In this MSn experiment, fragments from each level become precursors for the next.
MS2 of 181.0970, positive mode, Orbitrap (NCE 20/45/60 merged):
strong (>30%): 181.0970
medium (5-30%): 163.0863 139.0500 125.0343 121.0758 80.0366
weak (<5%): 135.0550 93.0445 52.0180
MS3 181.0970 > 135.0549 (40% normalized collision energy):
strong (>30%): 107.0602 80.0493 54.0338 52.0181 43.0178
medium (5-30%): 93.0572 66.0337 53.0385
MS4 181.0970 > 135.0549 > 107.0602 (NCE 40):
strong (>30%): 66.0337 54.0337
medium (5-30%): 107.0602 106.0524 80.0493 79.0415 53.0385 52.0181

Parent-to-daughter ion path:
C9H13N2O2+ -(C2H6O)-> C7H7N2O+ -(CO)-> C6H7N2+
1. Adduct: [M+H]+
2. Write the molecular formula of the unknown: C9H12N2O2
3. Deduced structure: CC1CCCc2ncc(C(=O)O)n21
